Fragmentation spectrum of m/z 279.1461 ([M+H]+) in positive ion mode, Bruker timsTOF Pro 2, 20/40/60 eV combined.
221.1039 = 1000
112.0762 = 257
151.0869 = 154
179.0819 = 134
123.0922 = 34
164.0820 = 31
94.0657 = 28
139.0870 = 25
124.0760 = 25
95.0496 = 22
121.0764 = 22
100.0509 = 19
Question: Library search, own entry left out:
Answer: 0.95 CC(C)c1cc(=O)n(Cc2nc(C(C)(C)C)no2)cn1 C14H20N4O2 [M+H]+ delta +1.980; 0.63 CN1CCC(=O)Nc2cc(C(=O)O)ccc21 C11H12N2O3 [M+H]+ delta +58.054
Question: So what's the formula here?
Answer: C13H18N4O3
Question: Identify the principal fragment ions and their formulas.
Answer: 221.1039 C10H13N4O2+; 151.0869 C8H11N2O+; 123.0922 C7H11N2+
Question: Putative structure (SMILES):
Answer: COC(C)c1noc(Cn2cnc(C(C)C)cc2=O)n1
